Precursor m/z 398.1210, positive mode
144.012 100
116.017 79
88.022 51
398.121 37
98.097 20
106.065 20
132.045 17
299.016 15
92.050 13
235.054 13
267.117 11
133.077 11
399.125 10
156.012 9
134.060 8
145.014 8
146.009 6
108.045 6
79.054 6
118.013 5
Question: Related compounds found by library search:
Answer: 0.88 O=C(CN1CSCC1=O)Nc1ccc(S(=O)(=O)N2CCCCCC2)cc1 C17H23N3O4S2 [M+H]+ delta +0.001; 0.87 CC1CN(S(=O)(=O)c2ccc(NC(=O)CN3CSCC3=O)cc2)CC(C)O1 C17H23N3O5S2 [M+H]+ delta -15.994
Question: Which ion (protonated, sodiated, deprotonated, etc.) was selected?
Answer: [M+H]+
Question: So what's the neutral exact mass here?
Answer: 397.1130
Question: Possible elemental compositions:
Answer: C9H25ClFN7O3S2 (+1.1 ppm), C17H23N3O4S2 (+1.8 ppm), C15H20FN7OS2 (-4.4 ppm); 158 CHNOPSFCl formulas within 10 ppm
Question: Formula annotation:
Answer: C17H23N3O4S2
Question: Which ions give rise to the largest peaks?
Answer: 144.012 C5H6NO2S+; 116.017 C4H6NOS+; 88.022 C3H6NS+
Question: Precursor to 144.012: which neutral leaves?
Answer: C12H18N2O2S
Question: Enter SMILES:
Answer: c1(NC(=O)CN2CSCC2=O)ccc(S(=O)(=O)N2CCC(C)CC2)cc1
Question: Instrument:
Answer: Bruker timsTOF Pro 2
Question: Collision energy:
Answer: 20/40/60 eV combined
Question: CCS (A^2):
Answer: 198.6
